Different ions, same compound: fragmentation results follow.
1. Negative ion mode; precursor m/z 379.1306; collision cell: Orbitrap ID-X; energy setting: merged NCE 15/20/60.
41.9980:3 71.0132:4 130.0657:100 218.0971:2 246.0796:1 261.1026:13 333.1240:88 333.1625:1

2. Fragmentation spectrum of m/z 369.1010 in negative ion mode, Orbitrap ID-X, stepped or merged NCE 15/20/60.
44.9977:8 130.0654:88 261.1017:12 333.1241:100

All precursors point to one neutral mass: 334.1324 from 379.1306 as [M+HCOO]-, 334.1316 from 369.1010 as [M+Cl]-.
Formula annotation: C20H18N2O3. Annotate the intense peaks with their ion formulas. from the [M+HCOO]- precursor, 333.1240 C20H17N2O3-; 261.1026 C17H13N2O-; 130.0657 C9H8N-; 71.0132 C3H3O2-. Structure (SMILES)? Cc1[nH]c2ccccc2c1C1c2ccccc2C(=O)N1CCC(=O)O.
